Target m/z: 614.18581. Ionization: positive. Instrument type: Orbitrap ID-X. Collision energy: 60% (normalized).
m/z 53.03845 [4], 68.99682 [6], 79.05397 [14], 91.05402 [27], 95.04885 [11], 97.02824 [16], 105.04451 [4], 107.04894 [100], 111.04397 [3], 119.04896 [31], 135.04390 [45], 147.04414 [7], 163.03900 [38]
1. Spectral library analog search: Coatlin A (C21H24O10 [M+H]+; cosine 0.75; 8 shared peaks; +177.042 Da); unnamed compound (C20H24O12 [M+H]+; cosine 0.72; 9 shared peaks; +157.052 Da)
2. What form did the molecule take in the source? [M+NH4]+
3. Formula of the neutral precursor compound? C30H28O13
4. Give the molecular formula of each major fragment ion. 163.03900 C9H7O3+; 135.04390 C8H7O2+; 107.04894 C7H7O+
5. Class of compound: Lipids and lipid-like molecules / Saccharolipids
6. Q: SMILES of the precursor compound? O=C1C=CC(O)(C=CC(=O)OCC2OC(Oc3ccc(O)cc3)C(O)C(OC(=O)C=CC3(O)C=CC(=O)C=C3)C2O)C=C1
